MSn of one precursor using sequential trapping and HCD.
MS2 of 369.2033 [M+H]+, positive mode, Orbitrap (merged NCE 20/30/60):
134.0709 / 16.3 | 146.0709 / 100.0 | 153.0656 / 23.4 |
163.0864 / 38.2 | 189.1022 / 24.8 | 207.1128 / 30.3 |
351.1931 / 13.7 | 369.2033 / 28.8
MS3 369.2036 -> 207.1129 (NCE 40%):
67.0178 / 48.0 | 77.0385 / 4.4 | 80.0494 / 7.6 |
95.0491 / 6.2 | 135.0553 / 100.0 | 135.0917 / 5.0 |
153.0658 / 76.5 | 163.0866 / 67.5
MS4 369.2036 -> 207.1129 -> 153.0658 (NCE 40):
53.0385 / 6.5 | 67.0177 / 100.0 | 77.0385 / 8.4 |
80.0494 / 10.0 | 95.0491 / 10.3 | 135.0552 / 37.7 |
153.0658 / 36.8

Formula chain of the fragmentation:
C19H25N6O2+ -(C8H10N4)-> C11H15N2O2+ -(C4H6)-> C7H9N2O2+
Determine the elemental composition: C19H24N6O2. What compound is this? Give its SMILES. c12nn(CC)c(C(=O)NCc3nnc4ccc(C)cn34)c1CC(C)OC2C.
